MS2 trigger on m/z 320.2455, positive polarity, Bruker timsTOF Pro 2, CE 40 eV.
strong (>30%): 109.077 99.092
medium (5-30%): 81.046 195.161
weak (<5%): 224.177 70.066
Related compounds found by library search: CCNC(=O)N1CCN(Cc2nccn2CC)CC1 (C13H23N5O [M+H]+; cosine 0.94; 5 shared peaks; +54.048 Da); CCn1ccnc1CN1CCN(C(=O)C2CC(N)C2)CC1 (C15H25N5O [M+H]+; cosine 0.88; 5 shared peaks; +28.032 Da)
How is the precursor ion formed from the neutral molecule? [M+H]+
If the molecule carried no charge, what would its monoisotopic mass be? 319.2372
Give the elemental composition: C17H29N5O
What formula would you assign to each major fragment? 109.077 C6H9N2+, 99.092 C5H11N2+, 81.046 C4H5N2+
In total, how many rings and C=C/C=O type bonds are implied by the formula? 6
What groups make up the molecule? tertiary amine, urea, piperazine, imidazole
Top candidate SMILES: CCn1ccnc1CN1CCN(C(=O)NC2CCCCC2)CC1
Name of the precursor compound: N-cyclohexyl-4-[(1-ethyl-1H-imidazol-2-yl)methyl]piperazine-1-carboxamide
